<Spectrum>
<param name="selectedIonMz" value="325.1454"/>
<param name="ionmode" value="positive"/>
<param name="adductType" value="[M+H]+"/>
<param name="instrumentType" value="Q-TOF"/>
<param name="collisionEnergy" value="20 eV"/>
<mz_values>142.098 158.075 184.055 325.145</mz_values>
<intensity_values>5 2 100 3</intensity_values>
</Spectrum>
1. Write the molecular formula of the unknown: C13H20N6O2S
2. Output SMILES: Cc1noc(C(C)(C)NC(=O)Nc2nnc(C(C)(C)C)s2)n1
3. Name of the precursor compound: 1-(5-tert-butyl-1,3,4-thiadiazol-2-yl)-3-[2-(3-methyl-1,2,4-oxadiazol-5-yl)propan-2-yl]urea
